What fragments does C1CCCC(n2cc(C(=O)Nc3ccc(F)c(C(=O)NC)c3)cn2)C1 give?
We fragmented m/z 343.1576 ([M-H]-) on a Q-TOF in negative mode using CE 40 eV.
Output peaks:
m/z|Abundance|Ion
67.030|21|C3H3N2-
90.036|9|
110.042|30|C6H5FN-
136.020|66|C7H3FNO-
149.109|100|C9H13N2-
167.063|45|C8H8FN2O-
204.058|27|C10H7FN3O-
266.130|19|C16H16N3O-
286.138|2|C16H17FN3O-
CCS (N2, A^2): 196.6
